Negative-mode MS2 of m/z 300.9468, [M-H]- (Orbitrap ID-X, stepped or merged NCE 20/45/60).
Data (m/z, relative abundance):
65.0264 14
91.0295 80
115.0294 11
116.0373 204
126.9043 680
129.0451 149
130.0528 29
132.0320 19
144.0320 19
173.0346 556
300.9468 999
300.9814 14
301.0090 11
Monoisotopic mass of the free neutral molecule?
301.9552
Composition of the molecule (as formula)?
C9H7IN2O2
Characteristic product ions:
126.9043 = iodide
What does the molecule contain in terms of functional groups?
ester, methoxy, benzene ring, pyrazole
Resolved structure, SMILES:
COC(=O)c1cc2[nH]ncc2cc1I
